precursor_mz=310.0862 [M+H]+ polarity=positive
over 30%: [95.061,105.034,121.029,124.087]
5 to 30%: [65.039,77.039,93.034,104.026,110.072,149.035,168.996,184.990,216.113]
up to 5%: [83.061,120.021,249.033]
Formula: C13H15N3O4S
Groups: carboxylic acid; sulfonamide; benzene ring; pyrazole
Smiles: CN(Cc1cnn(C)c1)S(=O)(=O)c1cccc(C(=O)O)c1
Instrument: Bruker timsTOF Pro 2
Collision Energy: 40 eV
Ccs: 163.5
